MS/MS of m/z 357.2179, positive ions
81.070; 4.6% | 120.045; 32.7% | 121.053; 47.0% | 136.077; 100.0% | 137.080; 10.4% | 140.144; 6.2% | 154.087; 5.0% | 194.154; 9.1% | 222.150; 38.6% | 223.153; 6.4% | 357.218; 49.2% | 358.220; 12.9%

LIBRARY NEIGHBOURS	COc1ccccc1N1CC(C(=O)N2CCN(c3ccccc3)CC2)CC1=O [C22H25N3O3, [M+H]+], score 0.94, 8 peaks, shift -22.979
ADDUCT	[M+H]+
CANDIDATE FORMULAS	C21H28N2O3 (+1.8 ppm), C15H30F2N2O5 (-4.6 ppm), C12H33N6O2PS (-4.8 ppm), C19H27F3N2O (+8.6 ppm); 42 CHNOPSFCl formulas within 10 ppm
FORMULA	C21H28N2O3
PRECURSOR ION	C21H29N2O3+
FRAGMENTS	222.150 C13H20NO2+; 136.077 C8H10NO+; 121.053 C7H7NO+
SMILES	COc1ccccc1N1CC(C(=O)N2CCCC3CCCCC32)CC1=O
NAME	4-(decahydroquinoline-1-carbonyl)-1-(2-methoxyphenyl)pyrrolidin-2-one
INSTRUMENT	Bruker timsTOF Pro 2
COLLISION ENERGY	stepped 20/40/60 eV
CCS	188.1
